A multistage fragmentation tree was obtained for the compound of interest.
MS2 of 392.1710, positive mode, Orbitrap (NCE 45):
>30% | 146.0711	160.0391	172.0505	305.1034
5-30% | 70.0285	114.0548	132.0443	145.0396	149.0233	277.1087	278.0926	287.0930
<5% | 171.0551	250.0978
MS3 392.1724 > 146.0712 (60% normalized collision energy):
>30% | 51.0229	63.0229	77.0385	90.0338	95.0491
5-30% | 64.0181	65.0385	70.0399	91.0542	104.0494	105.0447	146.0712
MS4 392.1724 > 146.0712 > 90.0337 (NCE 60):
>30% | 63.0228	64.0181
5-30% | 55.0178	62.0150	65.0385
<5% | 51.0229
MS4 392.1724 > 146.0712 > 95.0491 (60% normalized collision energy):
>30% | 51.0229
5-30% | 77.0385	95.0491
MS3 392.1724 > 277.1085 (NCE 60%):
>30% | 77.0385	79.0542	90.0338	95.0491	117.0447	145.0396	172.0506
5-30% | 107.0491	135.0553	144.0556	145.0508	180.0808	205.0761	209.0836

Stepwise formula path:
C21H22N5O3+ -(C13H14N2O3)-> C8H8N3+ -(C2H4N2)-> C6H4N+
C21H22N5O3+ -(C5H9NO2)-> C16H13N4O+
Adduct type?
[M+H]+
Neutral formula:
C21H21N5O3
Compound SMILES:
Cc1c(NC(=O)c2ccc(-n3cnnc3)cc2)cccc1C(=O)N1CCOCC1
